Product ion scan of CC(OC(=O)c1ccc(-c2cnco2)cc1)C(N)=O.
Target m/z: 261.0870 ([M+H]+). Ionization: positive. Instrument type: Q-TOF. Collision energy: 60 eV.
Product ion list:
<5%: 121.030 103.054 162.056 | 5-30%: 65.039 144.044 79.054 149.023 190.051 | >30%: 91.055 107.049 117.058 89.039 77.039 116.050 135.044
